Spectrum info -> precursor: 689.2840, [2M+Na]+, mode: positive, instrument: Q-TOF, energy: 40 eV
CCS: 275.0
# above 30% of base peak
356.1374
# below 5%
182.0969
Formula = C20H19N3O2
Groups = amide, benzene ring, pyridine
Name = 5-cyclopropyl-N-[(3-methylphenyl)(pyridin-2-yl)methyl]-1,2-oxazole-3-carboxamide
Smiles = Cc1cccc(C(NC(=O)c2cc(C3CC3)on2)c2ccccn2)c1
